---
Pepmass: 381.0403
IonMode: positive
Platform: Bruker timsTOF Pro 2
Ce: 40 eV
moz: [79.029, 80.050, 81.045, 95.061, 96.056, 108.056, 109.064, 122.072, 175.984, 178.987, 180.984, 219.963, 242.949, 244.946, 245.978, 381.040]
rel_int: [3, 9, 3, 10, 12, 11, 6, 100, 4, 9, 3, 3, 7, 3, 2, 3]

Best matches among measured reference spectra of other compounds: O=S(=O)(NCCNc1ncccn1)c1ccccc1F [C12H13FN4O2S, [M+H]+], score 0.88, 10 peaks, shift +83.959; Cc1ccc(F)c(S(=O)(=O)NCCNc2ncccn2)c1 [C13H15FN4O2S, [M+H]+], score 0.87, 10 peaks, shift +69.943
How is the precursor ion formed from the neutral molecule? [M+H]+
Monoisotopic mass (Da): 380.0322
What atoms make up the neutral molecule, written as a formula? C13H12ClF3N4O2S
Ion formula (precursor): C13H13ClF3N4O2S+
Note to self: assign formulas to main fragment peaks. 242.949 C7H3ClF3O2S+, 178.987 C7H3ClF3+, 122.072 C6H8N3+, 108.056 C5H6N3+, 96.056 C4H6N3+
Hydrogen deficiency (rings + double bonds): 8
Compound: 4-chloro-N-{2-[(pyrimidin-2-yl)amino]ethyl}-2-(trifluoromethyl)benzene-1-sulfonamide
Resolved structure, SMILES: O=S(=O)(NCCNc1ncccn1)c1ccc(Cl)cc1C(F)(F)F
